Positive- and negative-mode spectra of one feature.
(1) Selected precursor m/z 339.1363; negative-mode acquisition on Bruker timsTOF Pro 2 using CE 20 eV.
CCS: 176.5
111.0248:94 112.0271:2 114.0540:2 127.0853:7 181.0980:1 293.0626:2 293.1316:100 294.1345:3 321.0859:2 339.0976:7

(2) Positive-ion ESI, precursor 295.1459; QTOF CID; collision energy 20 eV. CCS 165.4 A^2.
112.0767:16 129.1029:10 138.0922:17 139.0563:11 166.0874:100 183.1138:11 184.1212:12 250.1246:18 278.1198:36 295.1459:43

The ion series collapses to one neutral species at 294.1381 from 339.1363 as [M+HCOO]-; 294.1386 from 295.1459 as [M+H]+.
{"formula": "C15H19FN2O3", "fragments": "from the [M+H]+ precursor, 278.1198 C15H17FNO3+; 250.1246 C14H17FNO2+; 184.1212 C9H16N2O2+; 139.0563 C8H8FO+; 112.0767 C6H10NO+", "smiles": "CC(Oc1ccc(F)cc1)C(=O)N1CCCC(C(N)=O)C1"}
